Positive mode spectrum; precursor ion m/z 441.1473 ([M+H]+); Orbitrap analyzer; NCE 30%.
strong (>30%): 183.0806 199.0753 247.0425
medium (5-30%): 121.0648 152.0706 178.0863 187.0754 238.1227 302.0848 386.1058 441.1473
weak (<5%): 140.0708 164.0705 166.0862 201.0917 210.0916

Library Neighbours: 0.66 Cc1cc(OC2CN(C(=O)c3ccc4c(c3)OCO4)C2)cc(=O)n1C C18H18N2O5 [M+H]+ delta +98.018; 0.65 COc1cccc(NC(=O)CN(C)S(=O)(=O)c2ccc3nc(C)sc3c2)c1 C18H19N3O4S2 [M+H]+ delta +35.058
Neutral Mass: 440.1406
Candidate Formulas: C12H24ClF3N6O6 (+0.5 ppm), C24H17FN6O2 (+0.7 ppm), C23H24N2O5S (-1.3 ppm), C16H27ClFN4O5P (+2.0 ppm), C31H20O3 (-2.8 ppm); 132 CHNOPSFCl formulas within 5 ppm
Formula: C23H24N2O5S
Smiles: COc1ccc(-c2ccc(S(=O)(=O)N3CC(Oc4cc(C)n(C)c(=O)c4)C3)cc2)cc1
